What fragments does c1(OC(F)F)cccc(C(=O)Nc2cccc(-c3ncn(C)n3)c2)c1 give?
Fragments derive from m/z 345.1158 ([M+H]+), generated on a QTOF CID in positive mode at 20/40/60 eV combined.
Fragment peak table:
ions <- data.frame(x = c(345.116, 325.111, 297.116, 277.109, 275.094, 259.099, 251.094, 236.083, 221.072, 219.063, 218.072, 203.063, 191.061, 171.027, 143.031, 95.030),
  int = c(100, 34, 13, 57, 8, 35, 14, 8, 10, 6, 7, 6, 9, 43, 18, 23),
  ann = c("C17H15F2N4O2+", "C17H14FN4O2+", NA, NA, NA, NA, NA, NA, NA, NA, NA, NA, NA, "C8H5F2O2+", "C7H5F2O+", NA))
CCS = 189.7
